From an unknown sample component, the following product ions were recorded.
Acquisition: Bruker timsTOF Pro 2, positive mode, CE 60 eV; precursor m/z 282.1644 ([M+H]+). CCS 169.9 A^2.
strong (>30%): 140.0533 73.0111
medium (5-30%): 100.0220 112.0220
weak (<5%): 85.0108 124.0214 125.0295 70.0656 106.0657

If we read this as [M+H]+, the neutral should be 282.1644 - 1.0073 = 281.1571 Da.
Accurate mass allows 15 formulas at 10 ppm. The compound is C14H23N3OS (+3.3 ppm, 5 rings plus double bonds).
Candidate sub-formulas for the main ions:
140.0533 C7H10NS+, loss of C7H14N2O
100.0220 C4H6NS+, loss of C10H18N2O
Verdict: N-cyclopentyl-2-{[2-(5-methyl-1,3-thiazol-2-yl)propan-2-yl]amino}acetamide, formula C14H23N3OS, SMILES Cc1cnc(C(C)(C)NCC(=O)NC2CCCC2)s1.
